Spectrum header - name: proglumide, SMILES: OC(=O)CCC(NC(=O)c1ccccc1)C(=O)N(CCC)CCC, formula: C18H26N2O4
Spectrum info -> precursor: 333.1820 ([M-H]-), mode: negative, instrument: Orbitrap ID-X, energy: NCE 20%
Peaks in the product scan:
Strong, above 30% of base peak at m/z 232.0605 [C12H10NO4-]; 333.1805 [C18H25N2O4-].
Medium, 5-30% at m/z 71.0134 [C3H3O2-]; 120.0450 [C7H6NO-]; 121.0290; 188.0709 [C11H10NO2-]; 261.1596 [C15H21N2O2-]; 289.1909 [C17H25N2O2-].
Weak, below 5% at m/z 160.0399 [C9H6NO2-]; 170.0605 [C11H8NO-].
